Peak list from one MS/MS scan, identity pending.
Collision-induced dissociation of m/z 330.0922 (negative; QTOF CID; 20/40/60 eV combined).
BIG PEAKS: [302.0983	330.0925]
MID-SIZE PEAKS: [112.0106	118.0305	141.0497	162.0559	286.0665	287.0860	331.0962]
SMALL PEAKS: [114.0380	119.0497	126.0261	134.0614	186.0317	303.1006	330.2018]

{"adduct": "[M-H]-", "formula": "C16H17N3O3S", "smiles": "CCc1nc(NC(=O)c2cccc3c2OC(C)C(=O)N3)sc1C", "name": "N-(4-ethyl-5-methyl-1,3-thiazol-2-yl)-2-methyl-3-oxo-3,4-dihydro-2H-1,4-benzoxazine-8-carboxamide"}
